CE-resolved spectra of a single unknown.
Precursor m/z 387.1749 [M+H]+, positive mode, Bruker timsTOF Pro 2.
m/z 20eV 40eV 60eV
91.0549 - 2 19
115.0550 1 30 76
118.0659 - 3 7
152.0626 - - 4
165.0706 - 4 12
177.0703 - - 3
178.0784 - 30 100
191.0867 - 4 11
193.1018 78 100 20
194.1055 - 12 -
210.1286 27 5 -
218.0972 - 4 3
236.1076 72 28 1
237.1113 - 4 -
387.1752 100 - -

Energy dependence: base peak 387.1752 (C21H27N2O3S+) at low CE -> 178.0784 (C14H10+) at high CE.
{"fragments": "236.1076 C16H14NO+, 210.1286 C15H16N+, 193.1018 C15H13+, 191.0867 C15H11+, 178.0784 C14H10+, 165.0706 C13H9+, 115.0550 C9H7+, 91.0549 C7H7+", "formula": "C21H26N2O3S", "smiles": "CC(C)S(=O)(=O)CCNC(=O)N1Cc2ccccc2C(c2ccccc2)C1", "name": "4-phenyl-N-[2-(propane-2-sulfonyl)ethyl]-1,2,3,4-tetrahydroisoquinoline-2-carboxamide"}
